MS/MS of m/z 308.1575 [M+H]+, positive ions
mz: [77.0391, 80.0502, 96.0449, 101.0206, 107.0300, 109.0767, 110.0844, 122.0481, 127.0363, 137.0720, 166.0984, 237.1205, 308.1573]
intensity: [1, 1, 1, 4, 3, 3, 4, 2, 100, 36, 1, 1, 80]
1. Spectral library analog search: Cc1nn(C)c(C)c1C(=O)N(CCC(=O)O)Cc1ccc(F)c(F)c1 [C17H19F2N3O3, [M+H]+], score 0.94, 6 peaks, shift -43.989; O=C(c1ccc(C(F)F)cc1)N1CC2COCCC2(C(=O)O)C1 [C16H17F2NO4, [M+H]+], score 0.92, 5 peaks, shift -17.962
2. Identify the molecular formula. C16H19F2N3O
3. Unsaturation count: 8
4. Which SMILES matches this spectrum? c1(C(=O)N(CC)Cc2c(F)cccc2F)c(C)nn(C)c1C
5. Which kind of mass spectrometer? Bruker timsTOF Pro 2
6. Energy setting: 20/40/60 eV combined
7. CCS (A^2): 166.7
